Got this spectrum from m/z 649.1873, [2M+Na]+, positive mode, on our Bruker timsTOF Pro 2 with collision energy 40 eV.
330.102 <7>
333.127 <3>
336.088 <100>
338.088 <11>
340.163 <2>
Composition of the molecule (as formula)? C14H19NO5S. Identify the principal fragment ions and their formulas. 336.088 C14H19NNaO5S+.
